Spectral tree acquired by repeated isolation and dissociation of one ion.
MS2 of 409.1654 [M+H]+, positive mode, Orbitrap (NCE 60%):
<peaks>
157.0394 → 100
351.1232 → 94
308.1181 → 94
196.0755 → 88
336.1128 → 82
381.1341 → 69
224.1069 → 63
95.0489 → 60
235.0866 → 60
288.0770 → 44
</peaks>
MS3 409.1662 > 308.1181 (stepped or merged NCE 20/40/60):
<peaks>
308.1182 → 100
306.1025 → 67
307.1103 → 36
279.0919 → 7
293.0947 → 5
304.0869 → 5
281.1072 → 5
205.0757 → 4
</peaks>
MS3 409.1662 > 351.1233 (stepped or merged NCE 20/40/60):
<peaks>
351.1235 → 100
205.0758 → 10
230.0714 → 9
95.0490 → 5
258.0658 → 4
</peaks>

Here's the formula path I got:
C25H21N4O2+ -(C3H6O)-> C22H15N4O+
1. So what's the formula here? C25H20N4O2
2. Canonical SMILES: CCOc1ccc(-n2nc3c(=O)[nH]nc(-c4ccccc4)c3c2-c2ccccc2)cc1
